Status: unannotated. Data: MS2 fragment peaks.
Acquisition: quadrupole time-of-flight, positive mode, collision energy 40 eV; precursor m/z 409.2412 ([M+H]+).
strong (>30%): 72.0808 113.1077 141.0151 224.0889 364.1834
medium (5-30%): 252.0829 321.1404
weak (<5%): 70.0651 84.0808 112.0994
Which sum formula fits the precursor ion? C21H31F2N4O2+
Note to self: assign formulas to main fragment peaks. 364.1834 C19H24F2N3O2+, 224.0889 C12H12F2NO+, 141.0151 C7H3F2O+, 113.1077 C6H13N2+, 72.0808 C4H10N+
Losses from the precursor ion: C2H7N (dimethylamine or ethylamine) to 364.1834
Diagnostic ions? 84.0808 = tetrahydropyridinium (piperidine type)
Formula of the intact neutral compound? C21H30F2N4O2
Compound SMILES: C1CC(C(=O)N2CCN(CCN(C)C)CC2)CCN1C(=O)c1ccc(F)cc1F
Compound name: (2-{4-[1-(2,4-difluorobenzoyl)piperidine-4-carbonyl]piperazin-1-yl}ethyl)dimethylamine
